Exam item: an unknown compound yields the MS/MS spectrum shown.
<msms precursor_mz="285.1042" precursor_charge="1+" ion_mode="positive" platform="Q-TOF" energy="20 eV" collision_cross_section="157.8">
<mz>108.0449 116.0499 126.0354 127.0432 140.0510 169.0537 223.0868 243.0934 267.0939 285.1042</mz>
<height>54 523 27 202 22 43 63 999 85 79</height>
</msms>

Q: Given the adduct [M+H]+, what is the neutral mass? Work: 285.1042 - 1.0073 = 284.0969 Da.
formula_candidates=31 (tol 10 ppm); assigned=C16H13FN2O2; error=+2.9 ppm; rdbe=11
Going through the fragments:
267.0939 C16H12FN2O+, loss of water (H2O)
243.0934 C14H12FN2O+, loss of ketene (C2H2O)
223.0868 C14H11N2O+, loss of C2H3FO
169.0537 C8H8FNO2+, loss of C8H6N
127.0432 C6H6FNO+, loss of C10H8NO
116.0499 C8H6N+, loss of C8H8FNO2
108.0449 C6H6NO+, loss of C10H8FNO
Structural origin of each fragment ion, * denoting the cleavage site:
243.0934 *Nc1ccc(OCc2cccc(C#N)c2)c(F)c1
223.0868 *Nc1ccc(OCc2cccc(C#N)c2)c(*)c1
169.0537 *Oc1ccc(NC(C)=O)cc1F
127.0432 *Nc1ccc(O*)c(F)c1
The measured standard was N-{4-[(3-cyanophenyl)methoxy]-3-fluorophenyl}acetamide (C16H13FN2O2), SMILES CC(=O)Nc1ccc(OCc2cccc(C#N)c2)c(F)c1.
